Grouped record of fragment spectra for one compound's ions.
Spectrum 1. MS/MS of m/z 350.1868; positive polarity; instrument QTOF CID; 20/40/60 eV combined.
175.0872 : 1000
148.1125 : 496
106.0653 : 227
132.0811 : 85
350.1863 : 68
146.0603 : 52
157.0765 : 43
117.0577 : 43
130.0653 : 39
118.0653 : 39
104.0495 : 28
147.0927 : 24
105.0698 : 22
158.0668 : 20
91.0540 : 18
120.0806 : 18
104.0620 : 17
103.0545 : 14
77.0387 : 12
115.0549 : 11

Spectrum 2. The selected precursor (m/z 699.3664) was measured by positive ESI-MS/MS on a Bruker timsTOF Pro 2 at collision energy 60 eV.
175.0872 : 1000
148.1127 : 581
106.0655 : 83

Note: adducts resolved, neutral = 349.1795 from 350.1868 as [M+H]+; 349.1796 from 699.3664 as [2M+H]+.
- From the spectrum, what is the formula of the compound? C21H23N3O2
- Major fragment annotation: from the [M+H]+ precursor, 175.0872 C10H11N2O+; 148.1125 C10H14N+; 146.0603 C9H8NO+; 132.0811 C9H10N+; 106.0653 C7H8N+
- Structure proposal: CC1CCc2ccccc2N1C(=O)CNc1ccc2c(c1)C(=O)NCC2
- Compound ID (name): 7-{[2-(2-methyl-1,2,3,4-tetrahydroquinolin-1-yl)-2-oxoethyl]amino}-1,2,3,4-tetrahydroisoquinolin-1-one
